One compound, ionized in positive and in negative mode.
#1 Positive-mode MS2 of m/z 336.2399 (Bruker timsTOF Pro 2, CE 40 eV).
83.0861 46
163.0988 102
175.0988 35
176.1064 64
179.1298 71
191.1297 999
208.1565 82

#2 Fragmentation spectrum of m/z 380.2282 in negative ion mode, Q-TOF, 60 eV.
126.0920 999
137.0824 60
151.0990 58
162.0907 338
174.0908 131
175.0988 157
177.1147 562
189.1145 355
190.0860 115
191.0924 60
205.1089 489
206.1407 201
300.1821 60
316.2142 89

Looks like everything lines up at 335.2326 from 336.2399 as [M+H]+, 335.2300 from 380.2282 as [M+HCOO]- neutral.
Formula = C17H29N5O2
Fragments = from the [M+H]+ precursor, 208.1565 C10H18N5+; 191.1297 C10H15N4+; 179.1298 C9H15N4+; 176.1064 C11H14NO+; 163.0988 C8H11N4+
Smiles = CN(C)c1nnc(C2CC(O)C(CNC(=O)C3CC(C)(C)C3)C2)[nH]1
